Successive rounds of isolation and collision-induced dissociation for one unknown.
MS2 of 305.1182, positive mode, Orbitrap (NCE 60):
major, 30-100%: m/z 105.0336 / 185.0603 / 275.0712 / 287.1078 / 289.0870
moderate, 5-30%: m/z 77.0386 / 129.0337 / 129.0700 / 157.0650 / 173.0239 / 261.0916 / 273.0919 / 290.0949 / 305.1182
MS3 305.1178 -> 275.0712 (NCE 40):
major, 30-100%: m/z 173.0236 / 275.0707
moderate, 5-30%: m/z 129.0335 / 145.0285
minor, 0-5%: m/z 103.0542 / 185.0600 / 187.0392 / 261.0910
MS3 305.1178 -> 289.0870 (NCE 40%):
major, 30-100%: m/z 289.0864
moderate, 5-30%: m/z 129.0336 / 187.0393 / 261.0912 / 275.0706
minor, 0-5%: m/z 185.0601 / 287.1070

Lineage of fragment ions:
C20H17O3+ -(C2H6)-> C18H11O3+
C20H17O3+ -(CH4)-> C19H13O3+
What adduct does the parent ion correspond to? [M+H]+. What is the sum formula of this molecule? C20H16O3. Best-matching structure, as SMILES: CC1(C)C=Cc2c(ccc3c(=O)cc(-c4ccccc4)oc23)O1. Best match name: 8,8-Dimethyl-2-phenyl-4H,8H-benzo(1,2-b:3,4-b')dipyran-4-one. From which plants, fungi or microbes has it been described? Lonchocarpus subglaucescens.
